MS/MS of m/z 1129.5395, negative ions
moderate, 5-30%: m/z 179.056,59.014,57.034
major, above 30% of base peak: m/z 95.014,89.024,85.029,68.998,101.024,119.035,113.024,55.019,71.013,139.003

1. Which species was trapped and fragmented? [M-H]-
2. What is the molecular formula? C55H86O24
3. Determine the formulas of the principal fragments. 101.024 C4H5O3-, 95.014 C5H3O2-, 89.024 C3H5O3-, 85.029 C4H5O2-, 68.998 C3HO2-
4. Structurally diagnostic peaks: 113.024 = hexuronic-acid or hexose ring fragment; 59.014 = acetate or sugar cross-ring ion
5. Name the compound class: Terpene glycosides
6. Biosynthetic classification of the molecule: Terpenoids / Triterpenoids
7. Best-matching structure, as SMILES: CC=C(C)C(=O)OC1C(OC(C)=O)C2(CO)C(O)CC3(C)C(=CCC4C5(C)CCC(OC6OC(C(=O)O)C(OC7OC(CO)C(O)C(O)C7O)C(O)C6OC6OC(CO)C(O)C(O)C6O)C(C)(CO)C5CCC43C)C2CC1(C)C
8. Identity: Escin
9. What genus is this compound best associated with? Aesculus
10. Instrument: Orbitrap ID-X, MSn scans merged into one pseudo-MS2
11. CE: merged NCE 20/30/40/60
